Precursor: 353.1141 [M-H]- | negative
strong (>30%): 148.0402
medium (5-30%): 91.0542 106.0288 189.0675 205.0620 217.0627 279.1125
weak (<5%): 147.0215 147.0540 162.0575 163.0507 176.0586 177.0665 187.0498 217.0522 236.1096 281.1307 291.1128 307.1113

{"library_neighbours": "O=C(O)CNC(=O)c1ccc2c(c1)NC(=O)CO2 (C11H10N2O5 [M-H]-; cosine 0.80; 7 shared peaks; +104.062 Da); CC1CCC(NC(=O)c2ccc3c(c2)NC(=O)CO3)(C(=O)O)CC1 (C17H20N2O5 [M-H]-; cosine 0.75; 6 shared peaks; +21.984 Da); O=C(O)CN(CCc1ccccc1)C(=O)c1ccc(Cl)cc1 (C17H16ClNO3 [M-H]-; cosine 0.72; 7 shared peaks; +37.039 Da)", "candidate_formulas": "C19H18N2O5 (-0.6 ppm), C11H22N4O7S (+1.3 ppm), C14H27ClN2O2S2 (+3.2 ppm), C12H15F5N6O (-3.9 ppm), C17H17F3N2O3 (+6.4 ppm); 93 CHNOPSFCl formulas within 10 ppm", "formula": "C19H18N2O5", "fragments": "279.1125 C17H15N2O2-, 217.0627 C11H9N2O3-, 205.0620 C10H9N2O3-, 148.0402 C8H6NO2-, 106.0288 C6H4NO-", "smiles": "O=C(O)CN(CCc1ccccc1)C(=O)c1ccc2c(c1)NC(=O)CO2", "name": "2-[1-(3-oxo-3,4-dihydro-2H-1,4-benzoxazin-6-yl)-N-(2-phenylethyl)formamido]acetic acid", "instrument": "Bruker timsTOF Pro 2", "collision_energy": "40 eV", "ccs": "192.9"}
